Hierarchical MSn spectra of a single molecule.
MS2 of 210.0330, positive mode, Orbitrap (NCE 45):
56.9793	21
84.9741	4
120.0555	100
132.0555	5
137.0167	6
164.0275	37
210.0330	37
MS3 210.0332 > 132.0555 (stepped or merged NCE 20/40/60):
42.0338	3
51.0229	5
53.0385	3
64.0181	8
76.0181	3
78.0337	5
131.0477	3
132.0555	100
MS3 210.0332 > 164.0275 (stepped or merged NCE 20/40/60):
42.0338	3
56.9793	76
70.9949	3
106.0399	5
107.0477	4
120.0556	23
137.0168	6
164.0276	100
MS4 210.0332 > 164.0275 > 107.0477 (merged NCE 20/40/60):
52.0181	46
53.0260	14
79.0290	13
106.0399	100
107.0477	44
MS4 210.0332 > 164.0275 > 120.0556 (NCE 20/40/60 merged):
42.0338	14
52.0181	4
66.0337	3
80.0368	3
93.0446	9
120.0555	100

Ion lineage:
C8H8N3O2S+ -(CH2O2)-> C7H6N3S+ -(CS)-> C6H6N3+
Ion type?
[M+H]+
Neutral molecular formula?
C8H7N3O2S
Enter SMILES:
Cn1cc(-c2nc(C(=O)O)cs2)cn1
